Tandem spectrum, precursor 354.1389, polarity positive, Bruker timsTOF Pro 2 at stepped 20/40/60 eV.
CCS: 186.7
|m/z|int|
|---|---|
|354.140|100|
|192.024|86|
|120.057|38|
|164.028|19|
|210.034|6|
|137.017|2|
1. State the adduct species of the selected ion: [M+H]+
2. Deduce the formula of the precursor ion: C18H20N5OS+
3. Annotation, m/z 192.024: C8H6N3OS+
4. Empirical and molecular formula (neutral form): C18H19N5OS
5. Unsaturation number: 12
6. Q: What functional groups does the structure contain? amide, pyridine, piperidine, pyrazole, thiazole
7. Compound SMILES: Cn1cc(-c2nc(C(=O)N3CCC(c4ccncc4)CC3)cs2)cn1
8. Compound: 4-{1-[2-(1-methyl-1H-pyrazol-4-yl)-1,3-thiazole-4-carbonyl]piperidin-4-yl}pyridine
